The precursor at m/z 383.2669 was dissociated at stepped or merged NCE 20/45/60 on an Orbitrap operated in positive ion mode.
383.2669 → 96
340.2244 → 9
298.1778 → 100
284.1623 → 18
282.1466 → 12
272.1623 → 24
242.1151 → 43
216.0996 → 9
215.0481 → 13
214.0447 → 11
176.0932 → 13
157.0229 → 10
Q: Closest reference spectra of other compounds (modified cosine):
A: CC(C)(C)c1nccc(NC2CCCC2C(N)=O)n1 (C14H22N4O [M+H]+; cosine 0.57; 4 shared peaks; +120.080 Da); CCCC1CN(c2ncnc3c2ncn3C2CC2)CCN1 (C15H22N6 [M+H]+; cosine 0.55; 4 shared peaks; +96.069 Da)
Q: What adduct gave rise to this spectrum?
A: [M+H]+
Q: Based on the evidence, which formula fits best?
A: C20H30N8
Q: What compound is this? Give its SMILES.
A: CC(C)C1CN(c2nc(Nc3cc(C(C)(C)C)[nH]n3)c3cc[nH]c3n2)CCN1
Q: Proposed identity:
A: spastazoline
